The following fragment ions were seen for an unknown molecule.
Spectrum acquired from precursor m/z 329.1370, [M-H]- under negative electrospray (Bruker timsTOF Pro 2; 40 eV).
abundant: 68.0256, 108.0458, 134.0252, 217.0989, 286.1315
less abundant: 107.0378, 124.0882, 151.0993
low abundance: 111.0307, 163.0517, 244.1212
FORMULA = C15H18N6O3
SMILES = n1(C2CCCN(C(=O)Cc3cncc(O)c3)C2)cnc(C(N)=O)n1
NAME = 1-{1-[2-(5-hydroxypyridin-3-yl)acetyl]piperidin-3-yl}-1H-1,2,4-triazole-3-carboxamide
